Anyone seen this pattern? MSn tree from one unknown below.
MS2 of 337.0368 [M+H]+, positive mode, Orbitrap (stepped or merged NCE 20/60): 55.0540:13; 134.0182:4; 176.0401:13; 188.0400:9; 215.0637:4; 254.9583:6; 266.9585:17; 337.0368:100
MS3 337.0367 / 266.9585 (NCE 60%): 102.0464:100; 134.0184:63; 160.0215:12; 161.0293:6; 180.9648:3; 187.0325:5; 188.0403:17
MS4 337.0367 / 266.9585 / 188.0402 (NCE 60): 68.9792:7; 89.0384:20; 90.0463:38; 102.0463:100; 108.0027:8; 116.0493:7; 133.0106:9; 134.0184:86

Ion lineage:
C15H18BrN2S+, minus C5H10 gives C10H8BrN2S+, minus Br gives C10H8N2S+
FORMULA	C15H17BrN2S
SMILES	Brc1ccc(-c2csc(N3CCCCCC3)n2)cc1
